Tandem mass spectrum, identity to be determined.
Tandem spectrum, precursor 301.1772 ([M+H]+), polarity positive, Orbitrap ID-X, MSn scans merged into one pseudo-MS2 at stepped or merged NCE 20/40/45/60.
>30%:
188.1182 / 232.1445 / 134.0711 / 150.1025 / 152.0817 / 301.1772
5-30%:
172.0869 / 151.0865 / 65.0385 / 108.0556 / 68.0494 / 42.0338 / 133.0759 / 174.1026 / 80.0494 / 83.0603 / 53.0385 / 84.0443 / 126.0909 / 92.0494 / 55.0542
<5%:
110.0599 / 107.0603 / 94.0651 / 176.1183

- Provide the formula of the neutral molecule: C15H20N6O
- Assigned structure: Cc1cc(NCC2CCC(c3ncn[nH]3)O2)nc(C2CC2)n1
